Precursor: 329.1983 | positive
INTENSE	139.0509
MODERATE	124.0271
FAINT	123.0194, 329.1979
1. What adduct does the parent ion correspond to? [M+H]+
2. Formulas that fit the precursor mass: C16H29N2O3P (-1.7 ppm), C18H24N4O2 (+3.3 ppm), C14H30ClFN2O3 (-5.7 ppm), C13H22F2N8 (-7.7 ppm); 27 CHNOPSFCl formulas within 10 ppm
3. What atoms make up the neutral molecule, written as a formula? C18H24N4O2
4. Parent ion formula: C18H25N4O2+
5. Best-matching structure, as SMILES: CCC1CN(c2ccccc2)CCN1C(=O)c1cnn(C)c1OC
6. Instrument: Bruker timsTOF Pro 2
7. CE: stepped 20/40/60 eV
8. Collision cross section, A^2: 180.8
